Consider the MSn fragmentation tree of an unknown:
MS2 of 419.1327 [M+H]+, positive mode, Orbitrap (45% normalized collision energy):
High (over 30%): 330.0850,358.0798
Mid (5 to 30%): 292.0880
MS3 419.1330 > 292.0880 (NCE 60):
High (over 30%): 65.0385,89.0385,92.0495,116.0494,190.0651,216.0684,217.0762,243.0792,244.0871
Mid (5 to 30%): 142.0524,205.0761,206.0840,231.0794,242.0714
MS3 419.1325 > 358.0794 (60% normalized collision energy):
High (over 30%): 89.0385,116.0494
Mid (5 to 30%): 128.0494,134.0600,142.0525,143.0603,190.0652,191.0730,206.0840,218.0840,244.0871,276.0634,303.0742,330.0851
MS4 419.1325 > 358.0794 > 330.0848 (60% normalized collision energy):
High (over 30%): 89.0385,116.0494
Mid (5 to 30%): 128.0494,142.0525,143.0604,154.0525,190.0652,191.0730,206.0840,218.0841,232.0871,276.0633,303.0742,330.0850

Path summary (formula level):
C20H18F3N4O3+ -(C3H7F2NO2)-> C17H11FN3O+
C20H18F3N4O3+ -(C2H7NO)-> C18H11F3N3O2+ -(CO)-> C17H11F3N3O+
Formula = C20H17F3N4O3
Smiles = O=C(NCCO)c1cccc(-c2cc(Nc3ccc(OC(F)(F)F)cc3)ncn2)c1
Name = GNF-5
